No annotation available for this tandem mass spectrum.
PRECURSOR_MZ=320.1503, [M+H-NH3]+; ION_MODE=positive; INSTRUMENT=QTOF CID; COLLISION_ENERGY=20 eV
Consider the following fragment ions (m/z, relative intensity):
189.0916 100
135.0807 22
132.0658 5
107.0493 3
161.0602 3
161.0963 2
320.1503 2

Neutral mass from [M+H-NH3]+: 320.1503 + 16.0193 = 336.1696 Da.
Got 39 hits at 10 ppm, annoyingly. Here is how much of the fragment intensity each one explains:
C10H24N8O3S +1.1 ppm, 97%
C17H24N2O5 +3.1 ppm, 100%
C15H21FN6O2 -4.3 ppm, 96%
C11H25N6O4P +6.2 ppm, 98%
C10H21FN8O4 +7.7 ppm, 98%
C17H24N2O5 was retained as the molecular formula: +3.1 ppm, RDBE 7, best fragment agreement.
Annotated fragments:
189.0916 C12H13O2+, loss of C5H9NO3
135.0807 C9H11O+, loss of C8H11NO4
132.0658 C5H10NO3+, loss of C12H12O2
107.0493 C7H7O+, loss of C10H15NO4; hydroxybenzyl
Observed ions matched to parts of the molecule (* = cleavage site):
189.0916 *CC(Cc1ccc(OCC)cc1)C(*)=O
135.0807 *Cc1ccc(OCC)cc1
132.0658 *NC(=O)C1COCCO1
Result: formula C17H24N2O5, SMILES CCOc1ccc(CC(CNC(=O)C2COCCO2)C(N)=O)cc1
